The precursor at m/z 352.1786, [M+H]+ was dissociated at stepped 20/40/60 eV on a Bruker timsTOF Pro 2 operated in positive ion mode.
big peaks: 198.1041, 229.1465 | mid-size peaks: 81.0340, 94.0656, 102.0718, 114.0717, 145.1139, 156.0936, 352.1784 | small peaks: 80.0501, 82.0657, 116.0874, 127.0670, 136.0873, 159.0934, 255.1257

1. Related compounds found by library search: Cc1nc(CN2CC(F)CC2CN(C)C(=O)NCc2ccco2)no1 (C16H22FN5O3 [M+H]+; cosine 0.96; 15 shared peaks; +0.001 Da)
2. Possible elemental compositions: C17H26N3O3P (+0.4 ppm), C16H22FN5O3 (+1.9 ppm), C15H27ClFN3O3 (-3.3 ppm), C10H24F3N5O5 (-4.6 ppm); 40 CHNOPSFCl formulas within 10 ppm
3. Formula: C16H22FN5O3
4. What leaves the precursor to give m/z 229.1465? C6H5NO2
5. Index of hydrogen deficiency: 8
6. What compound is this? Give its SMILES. Cc1nc(CN2CC(F)CC2CN(C)C(=O)NCc2ccoc2)no1
